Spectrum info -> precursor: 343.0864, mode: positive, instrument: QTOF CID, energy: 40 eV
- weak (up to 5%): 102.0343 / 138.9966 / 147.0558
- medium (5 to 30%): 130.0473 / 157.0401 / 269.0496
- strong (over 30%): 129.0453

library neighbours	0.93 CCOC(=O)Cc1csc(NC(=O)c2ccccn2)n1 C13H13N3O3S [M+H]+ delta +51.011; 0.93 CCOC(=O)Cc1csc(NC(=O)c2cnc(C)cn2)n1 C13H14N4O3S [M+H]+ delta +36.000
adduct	[M+H]+
formula	C16H14N4O3S
smiles	n1c(CC(=O)OCC)csc1NC(=O)c1cnc2ccccc2n1
